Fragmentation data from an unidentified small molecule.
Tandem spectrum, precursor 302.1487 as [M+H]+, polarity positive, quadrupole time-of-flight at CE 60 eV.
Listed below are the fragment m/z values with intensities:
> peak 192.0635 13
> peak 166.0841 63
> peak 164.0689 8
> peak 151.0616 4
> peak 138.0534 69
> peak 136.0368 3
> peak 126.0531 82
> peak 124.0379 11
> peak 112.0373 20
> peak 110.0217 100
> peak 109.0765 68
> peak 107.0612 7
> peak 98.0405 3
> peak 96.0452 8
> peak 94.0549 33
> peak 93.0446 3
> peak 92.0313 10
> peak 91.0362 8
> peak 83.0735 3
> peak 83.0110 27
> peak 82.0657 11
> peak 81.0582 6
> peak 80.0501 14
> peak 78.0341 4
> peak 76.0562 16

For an [M+H]+ ion, the uncharged species has mass 302.1487 - 1.0073 = 301.1414 Da.
Mass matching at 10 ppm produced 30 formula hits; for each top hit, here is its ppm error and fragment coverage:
C10H20N7O2P -0.6 ppm, 87%
C9H16FN9O2 +1.1 ppm, 85%
C14H18F3N3O +4.1 ppm, 94%
Unlike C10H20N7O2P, C14H18F3N3O can explain m/z 98.0405, namely as C5H5FN+.
The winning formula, C14H18F3N3O, shows a +4.1 ppm deviation and RDBE 6.
Peak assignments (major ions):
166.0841 C7H11F3N+, loss of C7H8N2O
138.0534 C5H7F3N+, loss of C9H12N2O
126.0531 C4H7F3N+, loss of C10H12N2O
112.0373 C3H5F3N+, loss of C11H14N2O
110.0217 C3H3F3N+, loss of C11H16N2O
109.0765 C6H9N2+, loss of C8H10F3NO
83.0110 C2H2F3+, loss of C12H17N3O
Result: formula C14H18F3N3O, SMILES CN(C(=O)C1CCCN(CC(F)(F)F)C1)c1cccnc1
